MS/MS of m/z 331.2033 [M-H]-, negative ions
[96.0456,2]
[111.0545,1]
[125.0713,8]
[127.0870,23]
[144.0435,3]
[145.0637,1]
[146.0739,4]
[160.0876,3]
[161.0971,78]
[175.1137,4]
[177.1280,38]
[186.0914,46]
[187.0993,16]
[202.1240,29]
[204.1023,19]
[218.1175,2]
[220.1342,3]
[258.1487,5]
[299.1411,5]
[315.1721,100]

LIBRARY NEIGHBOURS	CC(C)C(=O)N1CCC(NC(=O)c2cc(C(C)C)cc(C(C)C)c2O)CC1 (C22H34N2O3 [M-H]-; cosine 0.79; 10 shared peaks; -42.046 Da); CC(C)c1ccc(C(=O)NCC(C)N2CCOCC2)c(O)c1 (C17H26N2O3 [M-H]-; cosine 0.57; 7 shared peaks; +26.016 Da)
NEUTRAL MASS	332.2100
CANDIDATE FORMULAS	C19H28N2O3 (+1.8 ppm), C17H33O4P (-3.2 ppm), C13H29N6O2P (+4.9 ppm), C14H26F2N6O (-9.1 ppm), C16H29F5O (-9.9 ppm); 19 CHNOPSFCl formulas within 10 ppm
FORMULA	C19H28N2O3
SMILES	CC(C)c1cc(C(=O)NC2CCC(=O)N(C)C2)c(O)c(C(C)C)c1
INSTRUMENT	Bruker timsTOF Pro 2
COLLISION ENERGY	60 eV
CCS	195.2
